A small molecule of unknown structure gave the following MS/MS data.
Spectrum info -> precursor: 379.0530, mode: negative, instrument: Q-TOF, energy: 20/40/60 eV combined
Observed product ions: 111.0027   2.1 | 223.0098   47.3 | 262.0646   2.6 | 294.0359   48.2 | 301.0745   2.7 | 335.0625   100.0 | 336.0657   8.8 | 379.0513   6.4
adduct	[M-H]-
neutral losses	CO2 (carbon dioxide) to 335.0625
formula	C17H17ClN2O4S
name	2-({[4-(3-chlorophenyl)oxan-4-yl]formamido}methyl)-1,3-thiazole-4-carboxylic acid
smiles	O=C(O)c1csc(CNC(=O)C2(c3cccc(Cl)c3)CCOCC2)n1
